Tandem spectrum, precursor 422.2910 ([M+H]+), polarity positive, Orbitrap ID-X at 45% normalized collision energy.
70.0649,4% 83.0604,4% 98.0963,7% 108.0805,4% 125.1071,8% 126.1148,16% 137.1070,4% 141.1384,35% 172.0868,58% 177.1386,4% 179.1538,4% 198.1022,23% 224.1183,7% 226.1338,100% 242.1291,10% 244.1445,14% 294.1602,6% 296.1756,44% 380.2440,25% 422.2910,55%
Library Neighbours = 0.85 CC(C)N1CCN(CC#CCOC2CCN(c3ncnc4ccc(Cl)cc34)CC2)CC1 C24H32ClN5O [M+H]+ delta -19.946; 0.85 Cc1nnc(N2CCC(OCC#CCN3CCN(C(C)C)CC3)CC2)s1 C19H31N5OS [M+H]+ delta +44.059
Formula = C25H35N5O
Smiles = Cc1nnc(N2CCC(OCC#CCN3CCN(C(C)C)CC3)CC2)c2ccccc12
